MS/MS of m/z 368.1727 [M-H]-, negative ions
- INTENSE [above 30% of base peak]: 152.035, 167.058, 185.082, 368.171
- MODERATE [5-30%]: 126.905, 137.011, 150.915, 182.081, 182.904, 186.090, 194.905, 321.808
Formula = C19H23N5O3
Precursor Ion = C19H22N5O3-
Class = Diazanaphthalenes / Benzodiazines
Smiles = COc1cc(NCc2ccc3nc(N)nc(N)c3c2C)cc(OC)c1OC
Name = trimetrexate
Instrument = Orbitrap ID-X
Collision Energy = stepped or merged NCE 20/30/60
